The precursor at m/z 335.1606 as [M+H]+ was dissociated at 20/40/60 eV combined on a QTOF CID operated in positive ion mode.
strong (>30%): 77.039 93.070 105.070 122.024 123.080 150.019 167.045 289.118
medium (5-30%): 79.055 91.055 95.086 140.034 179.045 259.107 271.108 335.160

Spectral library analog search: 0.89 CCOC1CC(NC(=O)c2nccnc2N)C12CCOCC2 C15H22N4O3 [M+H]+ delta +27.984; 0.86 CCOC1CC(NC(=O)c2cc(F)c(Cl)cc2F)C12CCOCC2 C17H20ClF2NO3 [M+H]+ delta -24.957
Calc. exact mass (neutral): 334.1529
Neutral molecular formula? C17H22N2O5
NEUTRAL_LOSSES: C2H6O (ethanol) to 289.118
Any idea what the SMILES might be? CCOC1CC(NC(=O)c2ccc(C(=O)O)cn2)C12CCOCC2
